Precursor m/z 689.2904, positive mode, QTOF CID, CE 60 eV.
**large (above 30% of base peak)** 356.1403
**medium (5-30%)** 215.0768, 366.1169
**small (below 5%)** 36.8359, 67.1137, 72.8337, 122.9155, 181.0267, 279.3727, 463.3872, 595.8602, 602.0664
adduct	[2M+Na]+
neutral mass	333.1511
formula	C17H23N3O2S
